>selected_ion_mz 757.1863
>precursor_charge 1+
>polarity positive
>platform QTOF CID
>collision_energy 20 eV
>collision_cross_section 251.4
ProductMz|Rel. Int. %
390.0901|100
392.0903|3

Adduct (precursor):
[2M+Na]+
Top-ranked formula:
C16H18FN3O4S
PRECURSOR_FORMULA:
C32H36F2N6NaO8S2+
